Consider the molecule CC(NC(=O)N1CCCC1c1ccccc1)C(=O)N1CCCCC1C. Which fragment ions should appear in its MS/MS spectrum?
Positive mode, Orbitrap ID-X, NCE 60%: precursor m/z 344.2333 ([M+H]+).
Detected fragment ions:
small, ≤ 5 %: 146.0964 [C10H12N+] 129.0698 [C10H9+] 44.0493 [C2H6N+] 115.0502 [C4H7N2O2+]
medium, 5–30 %: 174.0915 [C11H12NO+] 105.0333 91.0540 [C7H7+] 100.1119 [C6H14N+]
large, > 30 %: 131.0854 [C10H11+]
